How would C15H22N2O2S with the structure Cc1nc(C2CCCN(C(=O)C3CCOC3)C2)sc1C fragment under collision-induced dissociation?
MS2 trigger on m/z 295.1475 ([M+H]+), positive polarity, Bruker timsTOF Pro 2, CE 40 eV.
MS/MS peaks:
114.038 6 C5H8NS+
126.038 10 C6H8NS+
128.054 16 C6H10NS+
140.054 36 C7H10NS+
154.069 8 C8H12NS+
165.061 25 C9H11NS+
168.085 91 C9H14NS+
180.085 100 C10H14NS+
197.112 54 C10H17N2S+
265.138 9 C14H21N2OS+
277.138 7 C15H21N2OS+
295.147 8 C15H23N2O2S+
CCS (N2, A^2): 163.7
